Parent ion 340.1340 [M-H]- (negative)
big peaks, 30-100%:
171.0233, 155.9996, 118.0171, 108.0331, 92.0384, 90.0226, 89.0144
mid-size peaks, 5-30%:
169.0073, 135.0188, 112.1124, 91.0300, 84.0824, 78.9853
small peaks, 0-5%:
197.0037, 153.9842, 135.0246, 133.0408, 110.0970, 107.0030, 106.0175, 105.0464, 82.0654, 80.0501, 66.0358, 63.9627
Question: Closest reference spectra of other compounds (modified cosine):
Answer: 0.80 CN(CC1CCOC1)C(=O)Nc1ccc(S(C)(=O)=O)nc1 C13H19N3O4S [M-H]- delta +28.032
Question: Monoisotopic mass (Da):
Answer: 341.1409
Question: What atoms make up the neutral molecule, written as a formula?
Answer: C15H23N3O4S
Question: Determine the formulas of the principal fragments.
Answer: 171.0233 C6H7N2O2S-, 118.0171 C6H2N2O-, 108.0331 C5H4N2O-, 90.0226 C5H2N2-, 89.0144 C5HN2-
Question: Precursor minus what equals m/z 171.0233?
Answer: C9H15NO2
Question: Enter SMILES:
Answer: CC(C)C1CN(C(=O)Nc2ccc(S(C)(=O)=O)nc2)CCCO1
Question: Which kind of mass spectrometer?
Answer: Bruker timsTOF Pro 2
Question: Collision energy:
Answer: 60 eV
Question: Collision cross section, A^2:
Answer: 186.3
